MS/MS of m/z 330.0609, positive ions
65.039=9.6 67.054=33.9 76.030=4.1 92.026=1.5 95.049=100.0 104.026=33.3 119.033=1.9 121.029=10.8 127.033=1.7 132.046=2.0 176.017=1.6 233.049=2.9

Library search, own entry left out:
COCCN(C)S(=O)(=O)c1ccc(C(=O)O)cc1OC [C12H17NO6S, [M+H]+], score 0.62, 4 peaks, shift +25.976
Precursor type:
[M+H-CH3OH]+
What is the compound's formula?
C15H17F2NO5S
Tentative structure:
COC(=O)C1CCCC1NC(=O)c1ccc(S(=O)(=O)C(F)F)cc1
Which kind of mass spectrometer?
Bruker timsTOF Pro 2
Which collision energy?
60 eV
Collision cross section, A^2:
174.9
